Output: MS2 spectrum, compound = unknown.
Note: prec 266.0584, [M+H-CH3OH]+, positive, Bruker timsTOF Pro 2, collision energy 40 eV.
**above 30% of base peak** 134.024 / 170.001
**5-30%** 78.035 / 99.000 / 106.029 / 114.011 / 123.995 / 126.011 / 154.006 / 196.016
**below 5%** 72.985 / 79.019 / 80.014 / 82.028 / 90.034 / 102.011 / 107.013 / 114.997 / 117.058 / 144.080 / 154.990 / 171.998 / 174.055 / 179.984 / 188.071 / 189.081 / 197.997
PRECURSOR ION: C13H13ClNO3+
FRAGMENTS: 196.016 C9H7ClNO2+, 170.001 C7H5ClNO2+, 134.024 C7H4NO2+, 123.995 C6H3ClN+, 106.029 C6H4NO+
FORMULA: C14H16ClNO4
GROUPS: carboxylic acid, amide, methoxy, benzene ring, aryl chloride
SMILES: COC1(CC(=O)Nc2ccc(Cl)c(C(=O)O)c2)CCC1
